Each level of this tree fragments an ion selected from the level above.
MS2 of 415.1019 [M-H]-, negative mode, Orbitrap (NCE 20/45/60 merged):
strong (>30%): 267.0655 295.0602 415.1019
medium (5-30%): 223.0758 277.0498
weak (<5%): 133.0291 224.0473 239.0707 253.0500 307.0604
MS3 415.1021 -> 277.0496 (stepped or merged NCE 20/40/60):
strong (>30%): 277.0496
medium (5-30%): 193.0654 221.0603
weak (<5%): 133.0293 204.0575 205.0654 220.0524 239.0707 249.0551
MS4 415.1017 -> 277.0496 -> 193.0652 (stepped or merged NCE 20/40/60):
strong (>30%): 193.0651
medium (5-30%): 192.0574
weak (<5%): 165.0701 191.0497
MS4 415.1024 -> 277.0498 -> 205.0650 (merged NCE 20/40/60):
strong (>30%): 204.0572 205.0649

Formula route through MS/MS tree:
C21H19O9- -(C4H10O5)-> C17H9O4- -(C3O3)-> C14H9O-
C21H19O9- -(C4H10O5)-> C17H9O4- -(C2O3)-> C15H9O-
{"formula": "C21H20O9", "class": "Phenylpropanoids and polyketides > Isoflavonoids > Isoflavonoid C-glycosides", "smiles": "c12occ(-c3ccc(O)cc3)c(=O)c1ccc(O)c2C1OC(CO)C(O)C(O)C1O", "name": "Puerarin"}
